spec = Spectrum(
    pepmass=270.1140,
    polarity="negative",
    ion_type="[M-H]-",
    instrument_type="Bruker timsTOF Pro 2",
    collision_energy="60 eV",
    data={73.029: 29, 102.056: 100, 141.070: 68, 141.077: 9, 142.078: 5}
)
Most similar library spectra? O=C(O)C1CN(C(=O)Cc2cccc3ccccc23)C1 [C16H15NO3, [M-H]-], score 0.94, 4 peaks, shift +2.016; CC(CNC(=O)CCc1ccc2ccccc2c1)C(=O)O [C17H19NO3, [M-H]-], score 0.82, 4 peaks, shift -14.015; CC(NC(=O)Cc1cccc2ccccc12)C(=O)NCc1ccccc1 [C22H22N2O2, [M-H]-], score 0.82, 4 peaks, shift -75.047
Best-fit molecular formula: C16H17NO3
Fragment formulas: 142.078 C11H10-; 141.070 C11H9-; 102.056 C4H8NO2-; 73.029 C3H5O2-
Putative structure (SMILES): C(=O)(Cc1cccc2ccccc12)NCC(C)C(=O)O
